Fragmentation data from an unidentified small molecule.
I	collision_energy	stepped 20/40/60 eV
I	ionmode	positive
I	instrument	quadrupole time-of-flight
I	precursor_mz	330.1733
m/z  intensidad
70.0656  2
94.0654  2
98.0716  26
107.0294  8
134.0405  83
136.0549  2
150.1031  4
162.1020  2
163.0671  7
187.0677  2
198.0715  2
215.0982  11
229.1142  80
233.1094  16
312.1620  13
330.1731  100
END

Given [M+H]+, one obtains M = 330.1733 - 1.0073 = 329.1660 Da.
10 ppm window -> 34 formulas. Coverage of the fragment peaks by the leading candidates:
C14H21F2N5O2 -0.9 ppm, 51%
C15H25FN3O2P -2.5 ppm, 57%
C17H20FN5O +2.5 ppm, 97%
Final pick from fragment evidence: C17H20FN5O, at +2.5 ppm, RDBE 10.
Key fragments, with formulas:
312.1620 C17H19FN5+, loss of water (H2O)
233.1094 C13H14FN2O+, loss of C4H7N3
229.1142 C14H14FN2+, loss of C3H7N3O
215.0982 C13H12FN2+, loss of C4H9N3O
134.0405 C8H5FN+, loss of C9H16N4O
107.0294 C7H4F+, loss of C10H17N5O
98.0716 C4H8N3+, loss of C13H13FN2O
Suggested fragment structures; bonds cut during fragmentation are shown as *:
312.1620 *C1(Cc2nncn2C)CCCN(Cc2cc(F)ccc2C#N)C1
233.1094 *C1(O)CCCN(Cc2cc(F)ccc2C#N)C1
229.1142 *CC1(*)CCCN(Cc2cc(F)ccc2C#N)C1
215.0982 *C1(*)CCCN(Cc2cc(F)ccc2C#N)C1
The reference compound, Cn1cnnc1CC1(O)CCCN(Cc2cc(F)ccc2C#N)C1, has the formula C17H20FN5O.
